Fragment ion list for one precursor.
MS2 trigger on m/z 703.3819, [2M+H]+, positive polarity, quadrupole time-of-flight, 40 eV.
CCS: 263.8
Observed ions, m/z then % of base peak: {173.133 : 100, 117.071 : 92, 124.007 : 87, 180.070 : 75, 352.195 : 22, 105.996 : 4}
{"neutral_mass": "351.1868", "precursor_ion": "C38H59N2O6S2+", "fragments": "352.195 C19H30NO3S+, 180.070 C6H14NO3S+, 173.133 C13H17+, 124.007 C2H6NO3S+, 117.071 C9H9+", "formula": "C19H29NO3S", "rdbe": "6", "groups": "amide, benzene ring", "smiles": "CC(C)C1CCc2ccccc2C1NC(=O)CS(=O)(=O)C(C)(C)C"}
